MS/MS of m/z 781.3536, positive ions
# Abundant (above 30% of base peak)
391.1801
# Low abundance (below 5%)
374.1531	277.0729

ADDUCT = [2M+H]+
NEUTRAL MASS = 390.1726
FORMULA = C19H26N4O3S
FRAGMENTS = 391.1801 C19H27N4O3S+; 374.1531 C19H24N3O3S+
NAME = 3-{5-[2-(aminomethyl)piperidine-1-carbonyl]-2-methyl-1H-1,3-benzodiazol-1-yl}-1lambda6-thiolane-1,1-dione
SMILES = Cc1nc2cc(C(=O)N3CCCCC3CN)ccc2n1C1CCS(=O)(=O)C1
INSTRUMENT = Bruker timsTOF Pro 2
COLLISION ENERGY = 40 eV
CCS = 274.8
